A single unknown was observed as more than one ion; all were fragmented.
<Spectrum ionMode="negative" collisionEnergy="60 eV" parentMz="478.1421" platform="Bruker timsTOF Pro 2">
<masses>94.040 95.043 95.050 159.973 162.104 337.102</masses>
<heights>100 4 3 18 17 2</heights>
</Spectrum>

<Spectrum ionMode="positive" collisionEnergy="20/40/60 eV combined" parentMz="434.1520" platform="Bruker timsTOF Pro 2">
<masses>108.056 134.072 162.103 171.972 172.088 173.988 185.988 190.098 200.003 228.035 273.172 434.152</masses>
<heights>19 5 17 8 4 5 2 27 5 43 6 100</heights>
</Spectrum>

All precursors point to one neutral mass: 433.1439 from 478.1421 as [M+HCOO]-, 433.1447 from 434.1520 as [M+H]+.
Question: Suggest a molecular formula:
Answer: C21H25Cl2N5O
Question: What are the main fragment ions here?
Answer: from the [M+H]+ precursor, 228.035 C11H12Cl2N+, 171.972 C7H4Cl2N+, 162.103 C9H12N3+, 134.072 C7H8N3+, 108.056 C5H6N3+
Question: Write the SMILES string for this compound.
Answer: O=C(NC1CCCN(c2ccc(Cl)cc2Cl)C1)C1CCN(c2cnccn2)CC1
